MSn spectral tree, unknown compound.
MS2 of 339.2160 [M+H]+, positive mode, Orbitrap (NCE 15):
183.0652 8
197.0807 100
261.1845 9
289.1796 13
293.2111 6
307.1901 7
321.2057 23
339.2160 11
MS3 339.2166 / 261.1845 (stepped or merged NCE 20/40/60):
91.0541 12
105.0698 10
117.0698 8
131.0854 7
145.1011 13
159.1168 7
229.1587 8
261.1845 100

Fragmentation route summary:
C19H31O5+, minus C2H6O3 gives C17H25O2+
Question: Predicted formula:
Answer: C19H30O5
Question: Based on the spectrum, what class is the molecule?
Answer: Lipids and lipid-like molecules > Prenol lipids > Quinone and hydroquinone lipids
Question: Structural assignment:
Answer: COC1=C(OC)C(=O)C(CCCCCCCCCCO)=C(C)C1=O
Question: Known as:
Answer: idebenone
